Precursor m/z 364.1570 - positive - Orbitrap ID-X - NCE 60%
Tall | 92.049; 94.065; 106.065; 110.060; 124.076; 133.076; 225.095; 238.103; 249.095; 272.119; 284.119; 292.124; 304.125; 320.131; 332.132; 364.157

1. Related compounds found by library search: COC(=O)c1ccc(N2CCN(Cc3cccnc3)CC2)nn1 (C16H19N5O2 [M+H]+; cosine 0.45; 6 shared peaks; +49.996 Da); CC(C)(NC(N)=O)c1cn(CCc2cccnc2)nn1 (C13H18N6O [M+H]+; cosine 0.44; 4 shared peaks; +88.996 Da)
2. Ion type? [M+H]+
3. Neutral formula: C20H18FN5O
4. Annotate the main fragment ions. 332.132 C19H15FN5+; 320.131 C18H15FN5+; 94.065 C6H8N+; 92.049 C6H6N+
5. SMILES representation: Cc1cccc(-c2[nH]ncc2-c2ccc(F)c(-c3cnn(CCO)c3)c2)n1
